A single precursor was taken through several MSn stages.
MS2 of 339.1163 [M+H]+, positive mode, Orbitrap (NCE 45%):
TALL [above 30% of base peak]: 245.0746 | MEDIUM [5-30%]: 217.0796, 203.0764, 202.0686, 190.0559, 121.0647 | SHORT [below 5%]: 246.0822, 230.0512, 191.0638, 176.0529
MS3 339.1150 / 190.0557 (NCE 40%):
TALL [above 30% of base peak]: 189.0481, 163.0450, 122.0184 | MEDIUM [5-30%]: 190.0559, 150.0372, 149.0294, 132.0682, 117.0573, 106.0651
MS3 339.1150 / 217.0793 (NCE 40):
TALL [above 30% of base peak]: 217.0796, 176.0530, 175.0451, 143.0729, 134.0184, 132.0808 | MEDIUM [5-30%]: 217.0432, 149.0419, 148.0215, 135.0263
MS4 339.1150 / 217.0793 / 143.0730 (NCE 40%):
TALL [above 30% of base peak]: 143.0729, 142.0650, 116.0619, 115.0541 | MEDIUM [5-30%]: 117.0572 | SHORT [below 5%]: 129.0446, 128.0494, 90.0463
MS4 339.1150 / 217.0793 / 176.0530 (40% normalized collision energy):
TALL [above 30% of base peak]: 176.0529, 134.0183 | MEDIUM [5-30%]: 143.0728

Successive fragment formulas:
C19H19N2O2S+, minus C9H9O2 gives C10H10N2S+
C19H19N2O2S+, minus C7H6O2 gives C12H13N2S+, minus C2H3N gives C10H10NS+
Predicted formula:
C19H18N2O2S
Common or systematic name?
N-[4-(2-methyl-1,3-thiazol-4-yl)phenyl]-2-phenoxypropanamide
Report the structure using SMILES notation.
Cc1nc(-c2ccc(NC(=O)C(C)Oc3ccccc3)cc2)cs1
